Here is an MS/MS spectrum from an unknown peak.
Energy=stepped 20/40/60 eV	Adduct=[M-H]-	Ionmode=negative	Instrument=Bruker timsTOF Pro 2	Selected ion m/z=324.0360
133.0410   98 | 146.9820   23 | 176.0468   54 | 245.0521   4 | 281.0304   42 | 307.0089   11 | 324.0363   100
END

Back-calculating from [M-H]-, 324.0360 + 1.0073 yields a neutral mass of 325.0433 Da.
Taking C14H10ClF2N3O2 from the 79 candidates at 10 ppm (+1.0 ppm error, RDBE 10).
Interpretation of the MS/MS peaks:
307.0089 C14H6ClF2N2O2-, loss of ammonia (H3N)
281.0304 C13H8ClF2N2O-, loss of isocyanic acid (CHNO)
245.0521 C13H7F2N2O-, loss of CH2ClNO
176.0468 C8H6N3O2-, loss of C6H3ClF2
146.9820 C6H2ClF2-, loss of C8H7N3O2
133.0410 C7H5N2O-, loss of C7H4ClF2NO
Explained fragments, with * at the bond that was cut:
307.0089 *C(=O)Nc1cccc(NC(=O)c2cc(F)c(F)cc2Cl)c1
281.0304 *Nc1cccc(NC(=O)c2cc(F)c(F)cc2Cl)c1
245.0521 *Nc1cccc(NC(=O)c2cc(F)c(F)cc2*)c1
176.0468 *C(=O)Nc1cccc(NC(N)=O)c1
In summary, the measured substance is NC(=O)Nc1cccc(NC(=O)c2cc(F)c(F)cc2Cl)c1, of composition C14H10ClF2N3O2.
